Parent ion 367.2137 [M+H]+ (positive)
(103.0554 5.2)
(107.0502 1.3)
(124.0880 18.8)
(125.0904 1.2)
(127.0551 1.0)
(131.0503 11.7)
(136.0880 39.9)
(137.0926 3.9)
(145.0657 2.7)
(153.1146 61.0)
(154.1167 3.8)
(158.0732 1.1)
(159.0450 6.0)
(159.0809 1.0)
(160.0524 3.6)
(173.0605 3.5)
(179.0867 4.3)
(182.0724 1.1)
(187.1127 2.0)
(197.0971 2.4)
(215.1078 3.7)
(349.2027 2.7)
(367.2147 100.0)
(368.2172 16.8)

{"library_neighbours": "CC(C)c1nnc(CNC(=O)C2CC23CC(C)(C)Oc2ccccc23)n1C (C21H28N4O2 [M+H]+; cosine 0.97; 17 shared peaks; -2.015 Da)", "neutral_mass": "366.2056", "formula": "C21H26N4O2", "groups": "amide, benzene ring", "smiles": "CC1(C)CC2(CC2C(=O)NCc2nnc3n2CCCC3)c2ccccc2O1", "instrument": "Bruker timsTOF Pro 2", "collision_energy": "stepped 20/40/60 eV", "ccs": "194.5"}
